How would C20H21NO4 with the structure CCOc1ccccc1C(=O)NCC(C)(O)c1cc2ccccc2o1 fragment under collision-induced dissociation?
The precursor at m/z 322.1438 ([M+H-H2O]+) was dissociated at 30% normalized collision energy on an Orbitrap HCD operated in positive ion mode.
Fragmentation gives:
abundant: 149.059 [C9H9O2+], 121.064 [C8H9O+]
less abundant: 106.065 [C7H8N+]
low abundance: 131.049 [C9H7O+], 121.028 [C7H5O2+]
